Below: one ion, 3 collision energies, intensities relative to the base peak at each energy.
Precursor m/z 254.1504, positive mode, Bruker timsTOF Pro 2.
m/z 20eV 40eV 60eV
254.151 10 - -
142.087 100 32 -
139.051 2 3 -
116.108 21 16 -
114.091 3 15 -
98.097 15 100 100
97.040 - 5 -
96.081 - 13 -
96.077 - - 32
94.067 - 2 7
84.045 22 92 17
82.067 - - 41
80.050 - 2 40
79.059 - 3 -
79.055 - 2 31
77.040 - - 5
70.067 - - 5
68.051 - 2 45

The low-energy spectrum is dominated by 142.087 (C7H12NO2+), the high-energy spectrum by 98.097 (C6H12N+).
{"adduct": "[M+H]+", "fragments": "142.087 C7H12NO2+; 116.108 C6H14NO+; 114.091 C6H12NO+; 98.097 C6H12N+; 96.081 C6H10N+; 84.045 C4H6NO+; 82.067 C5H8N+; 80.050 C5H6N+", "formula": "C12H19N3O3", "smiles": "Cc1noc(C)c1NC(=O)N1CC(C)OC(C)C1"}
